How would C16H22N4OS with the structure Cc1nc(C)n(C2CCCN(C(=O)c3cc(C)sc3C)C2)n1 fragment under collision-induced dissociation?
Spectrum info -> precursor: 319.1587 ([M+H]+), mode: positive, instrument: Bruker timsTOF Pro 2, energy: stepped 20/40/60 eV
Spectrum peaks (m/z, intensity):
77.0395[2%]  111.0271[10%](C6H7S+)  139.0220[100%](C7H7OS+)  222.0957[30%](C12H16NOS+)  319.1593[15%](C16H23N4OS+)
CCS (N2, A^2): 175.6
